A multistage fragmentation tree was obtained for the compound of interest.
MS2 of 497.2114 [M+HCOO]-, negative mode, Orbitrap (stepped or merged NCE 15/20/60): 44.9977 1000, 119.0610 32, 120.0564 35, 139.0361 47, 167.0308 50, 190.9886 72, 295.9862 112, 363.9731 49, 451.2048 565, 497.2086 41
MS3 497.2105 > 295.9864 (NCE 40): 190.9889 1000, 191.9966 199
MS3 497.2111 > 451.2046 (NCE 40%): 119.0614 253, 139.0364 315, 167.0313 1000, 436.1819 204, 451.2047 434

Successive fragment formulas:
C25H27F2N6O3- -(CH2O2)-> C24H25F2N6O-
{"formula": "C24H26F2N6O", "smiles": "CC(NC(=O)CCc1ccc(F)c(F)c1)c1cncc(N2CCN(c3ccccn3)CC2)n1"}
